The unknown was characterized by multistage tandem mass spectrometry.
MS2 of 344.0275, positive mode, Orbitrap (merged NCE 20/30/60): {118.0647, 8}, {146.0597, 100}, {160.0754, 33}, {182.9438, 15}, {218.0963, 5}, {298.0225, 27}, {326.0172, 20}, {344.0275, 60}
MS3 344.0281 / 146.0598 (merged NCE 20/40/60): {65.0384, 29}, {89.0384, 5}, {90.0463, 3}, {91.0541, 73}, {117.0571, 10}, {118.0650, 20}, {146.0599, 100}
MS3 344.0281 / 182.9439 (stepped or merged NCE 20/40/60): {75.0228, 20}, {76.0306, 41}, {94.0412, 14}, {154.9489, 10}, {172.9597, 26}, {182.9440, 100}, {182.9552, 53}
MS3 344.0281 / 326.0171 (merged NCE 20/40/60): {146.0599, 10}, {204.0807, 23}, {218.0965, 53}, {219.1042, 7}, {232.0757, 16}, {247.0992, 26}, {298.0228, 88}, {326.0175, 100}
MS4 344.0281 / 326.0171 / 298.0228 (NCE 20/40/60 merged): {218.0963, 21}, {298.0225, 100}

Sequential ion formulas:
C17H15BrNO2+, minus C8H7BrO gives C9H8NO+
C17H15BrNO2+, minus C10H11NO gives C7H4BrO+
C17H15BrNO2+, minus H2O gives C17H13BrNO+, minus CO gives C16H13BrN+
Anyone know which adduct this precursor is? [M+H]+. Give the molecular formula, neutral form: C17H14BrNO2. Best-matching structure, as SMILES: c1cccc2c1C(CC(=O)c1ccc(Br)cc1)C(=O)N2C.
